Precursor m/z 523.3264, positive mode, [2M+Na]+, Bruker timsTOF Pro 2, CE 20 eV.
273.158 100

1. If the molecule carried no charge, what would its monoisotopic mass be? 250.1681
2. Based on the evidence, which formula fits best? C14H22N2O2
3. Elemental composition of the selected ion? C28H44N4NaO4+
4. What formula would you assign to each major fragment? 273.158 C14H22N2NaO2+
